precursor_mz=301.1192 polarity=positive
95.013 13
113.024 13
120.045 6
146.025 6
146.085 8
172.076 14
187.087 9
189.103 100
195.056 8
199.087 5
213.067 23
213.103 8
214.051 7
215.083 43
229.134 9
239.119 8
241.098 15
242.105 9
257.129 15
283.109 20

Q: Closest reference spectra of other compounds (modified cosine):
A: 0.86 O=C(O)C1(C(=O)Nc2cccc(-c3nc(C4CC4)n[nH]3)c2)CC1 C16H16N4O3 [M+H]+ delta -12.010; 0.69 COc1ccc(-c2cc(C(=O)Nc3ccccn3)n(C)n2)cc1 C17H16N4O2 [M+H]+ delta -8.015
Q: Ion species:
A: [M+H]+
Q: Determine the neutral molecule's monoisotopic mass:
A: 300.1110
Q: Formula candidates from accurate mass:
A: C16H16N2O4 (+3.1 ppm), C13H26ClFS2 (-9.7 ppm), C9H21FN4O2S2 (+9.8 ppm), C13H17F5O2 (-9.8 ppm); 43 CHNOPSFCl formulas within 10 ppm
Q: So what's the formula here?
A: C16H16N2O4
Q: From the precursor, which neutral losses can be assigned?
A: H2O (water) to 283.109; CO2 (carbon dioxide) to 257.129
Q: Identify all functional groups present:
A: carboxylic acid; amide; benzene ring
Q: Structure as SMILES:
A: Cc1nc(-c2cccc(NC(=O)C3(C(=O)O)CC3)c2)oc1C
Q: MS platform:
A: Bruker timsTOF Pro 2
Q: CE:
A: 40 eV
Q: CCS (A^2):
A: 173.5
